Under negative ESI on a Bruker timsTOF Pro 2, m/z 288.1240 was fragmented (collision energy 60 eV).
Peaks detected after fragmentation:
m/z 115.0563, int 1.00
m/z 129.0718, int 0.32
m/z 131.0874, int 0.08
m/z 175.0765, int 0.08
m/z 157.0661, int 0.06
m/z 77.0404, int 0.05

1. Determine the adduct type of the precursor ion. [M-H]-
2. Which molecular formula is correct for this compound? C16H19NO4
3. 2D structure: O=C(C1CC1c1ccccc1C)N1CCOCC1C(=O)O
